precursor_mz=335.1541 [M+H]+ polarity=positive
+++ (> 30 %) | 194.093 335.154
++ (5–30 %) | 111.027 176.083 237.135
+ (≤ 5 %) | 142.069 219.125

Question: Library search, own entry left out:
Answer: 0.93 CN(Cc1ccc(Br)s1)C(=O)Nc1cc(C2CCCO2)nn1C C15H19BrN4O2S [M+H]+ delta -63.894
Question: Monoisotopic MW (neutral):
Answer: 334.1463
Question: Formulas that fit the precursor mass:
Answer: C17H28Cl2O2 (+0.6 ppm), C16H22N4O2S (+1.4 ppm), C13H26ClF3N2S (+3.3 ppm), C13H21ClF2N6 (-4.8 ppm), C18H20F2N2O2 (-7.4 ppm); 53 CHNOPSFCl formulas within 10 ppm
Question: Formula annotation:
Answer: C16H22N4O2S
Question: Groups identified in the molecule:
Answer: urea, thiophene, pyrazole
Question: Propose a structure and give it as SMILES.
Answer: Cc1ccc(CN(C)C(=O)Nc2cc(C3CCCO3)nn2C)s1
Question: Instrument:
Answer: Bruker timsTOF Pro 2
Question: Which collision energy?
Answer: 20 eV
Question: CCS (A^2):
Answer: 181.9
